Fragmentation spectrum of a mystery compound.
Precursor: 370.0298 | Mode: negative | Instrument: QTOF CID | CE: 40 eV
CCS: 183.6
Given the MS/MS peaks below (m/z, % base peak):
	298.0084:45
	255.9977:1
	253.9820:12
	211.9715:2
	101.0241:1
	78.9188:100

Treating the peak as [M-H]- leaves a neutral of 370.0298 + 1.0073 = 371.0371 Da.
The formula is C15H18BrNO5 (+0.7 ppm, RDBE 7).
Here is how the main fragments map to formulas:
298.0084 C12H13BrNO3-, loss of C3H4O2
253.9820 C10H9BrNO2-, loss of C5H8O3
78.9188 Br-, loss of C15H17NO5; bromide
Which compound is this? 3-{N-[(3-bromophenyl)methyl]-1-(1,4-dioxan-2-yl)formamido}propanoic acid, C15H18BrNO5, SMILES O=C(O)CCN(Cc1cccc(Br)c1)C(=O)C1COCCO1.
